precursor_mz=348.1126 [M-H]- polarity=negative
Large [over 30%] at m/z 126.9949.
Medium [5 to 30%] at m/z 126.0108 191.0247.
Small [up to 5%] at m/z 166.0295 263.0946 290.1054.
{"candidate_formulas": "C14H23NO7S (+1.0 ppm), C17H20ClN3O3 (+1.6 ppm), C11H24FNO8S (-2.3 ppm), C11H21ClN7O2P (+4.6 ppm), C11H22ClF2N3O5 (-5.0 ppm); 38 CHNOPSFCl formulas within 5 ppm", "formula": "C17H20ClN3O3", "rdbe": "9", "smiles": "O=C(COc1ccc(Cl)cc1)Nc1cnn(CC2CCOCC2)c1", "instrument": "Orbitrap ID-X", "collision_energy": "NCE 60%"}
